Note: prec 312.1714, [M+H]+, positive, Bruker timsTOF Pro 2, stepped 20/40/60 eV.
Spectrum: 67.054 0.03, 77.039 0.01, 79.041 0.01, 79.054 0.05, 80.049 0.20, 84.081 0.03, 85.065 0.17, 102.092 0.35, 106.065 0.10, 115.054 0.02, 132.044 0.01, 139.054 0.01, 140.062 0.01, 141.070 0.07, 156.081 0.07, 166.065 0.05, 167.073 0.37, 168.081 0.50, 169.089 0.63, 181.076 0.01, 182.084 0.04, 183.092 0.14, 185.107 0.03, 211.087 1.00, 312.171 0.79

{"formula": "C18H21N3O2", "rdbe": "10", "smiles": "O=C(NCC1CCCO1)NC(c1ccccc1)c1ccncc1"}
